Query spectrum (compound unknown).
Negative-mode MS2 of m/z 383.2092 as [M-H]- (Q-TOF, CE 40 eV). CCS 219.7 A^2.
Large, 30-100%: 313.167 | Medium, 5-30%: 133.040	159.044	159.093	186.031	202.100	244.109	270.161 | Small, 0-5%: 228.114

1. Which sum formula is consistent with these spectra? C21H28N4O3
2. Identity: 1-butanoyl-N-{4-[3-(propan-2-yl)-1,2,4-oxadiazol-5-yl]phenyl}piperidine-2-carboxamide
3. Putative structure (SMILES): CCCC(=O)N1CCCCC1C(=O)Nc1ccc(-c2nc(C(C)C)no2)cc1
